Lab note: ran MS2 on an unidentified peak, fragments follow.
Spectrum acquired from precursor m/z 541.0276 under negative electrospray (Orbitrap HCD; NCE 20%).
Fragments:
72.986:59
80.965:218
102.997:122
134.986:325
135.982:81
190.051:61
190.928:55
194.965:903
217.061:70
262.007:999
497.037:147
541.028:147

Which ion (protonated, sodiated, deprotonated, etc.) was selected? [M-H]-
So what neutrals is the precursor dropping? CO2 (carbon dioxide) to 497.037
Suggest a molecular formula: C18H18N6O8S3
Based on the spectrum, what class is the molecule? Organoheterocyclic compounds > Lactams > Beta lactams
What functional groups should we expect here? carboxylic acid, amide, lactam, alcohol, sulfonic acid, thioether, benzene ring
Enter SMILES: O=C(O)C1=C(CSc2nnnn2CS(=O)(=O)O)CSC2C(NC(=O)C(O)c3ccccc3)C(=O)N12
Can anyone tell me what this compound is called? Cefonicid
